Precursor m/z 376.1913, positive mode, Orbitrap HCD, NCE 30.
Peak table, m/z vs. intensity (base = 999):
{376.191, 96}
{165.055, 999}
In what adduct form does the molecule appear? [M+H]+
Deduce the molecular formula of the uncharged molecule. C24H25NO3
Which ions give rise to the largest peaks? 165.055 C9H9O3+
Functional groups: amide, methoxy, benzene ring
Suggested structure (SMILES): COc1cccc(OC)c1C(=O)NCCC(c1ccccc1)c1ccccc1
